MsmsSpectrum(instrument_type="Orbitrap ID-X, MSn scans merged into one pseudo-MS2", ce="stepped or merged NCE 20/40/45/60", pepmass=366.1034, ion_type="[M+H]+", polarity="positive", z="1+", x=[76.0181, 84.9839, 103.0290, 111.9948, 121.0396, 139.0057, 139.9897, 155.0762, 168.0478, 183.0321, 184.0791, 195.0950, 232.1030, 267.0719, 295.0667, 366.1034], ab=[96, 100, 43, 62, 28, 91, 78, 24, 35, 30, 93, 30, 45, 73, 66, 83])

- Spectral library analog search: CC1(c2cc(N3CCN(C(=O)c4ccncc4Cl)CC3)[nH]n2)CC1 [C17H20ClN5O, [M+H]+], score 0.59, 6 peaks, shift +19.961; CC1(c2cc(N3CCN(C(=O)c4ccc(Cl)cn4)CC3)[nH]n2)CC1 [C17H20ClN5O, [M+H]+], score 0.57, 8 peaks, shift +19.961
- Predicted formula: C17H20ClN3O2S
- Precursor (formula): C17H21ClN3O2S+
- To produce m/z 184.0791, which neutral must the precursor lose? C8H7ClN2O
- 2D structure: CC(C)(C)c1csc(C2CN(C(=O)c3ccncc3Cl)CCO2)n1
